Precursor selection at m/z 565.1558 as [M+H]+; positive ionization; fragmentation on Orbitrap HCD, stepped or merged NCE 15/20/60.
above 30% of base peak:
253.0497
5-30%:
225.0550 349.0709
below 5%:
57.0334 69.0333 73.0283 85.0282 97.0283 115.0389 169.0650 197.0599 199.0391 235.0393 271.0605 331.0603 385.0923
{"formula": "C26H28O14", "class": "Anthracenes / Anthraquinones", "np_class": "Polyketides > Polycyclic aromatic polyketides", "smiles": "O=C1c2ccccc2C(=O)c2c1cc(OC1OC(COC3OCC(O)C(O)C3O)C(O)C(O)C1O)c(CO)c2O", "name": "Lucidin-3-O-primveroside"}
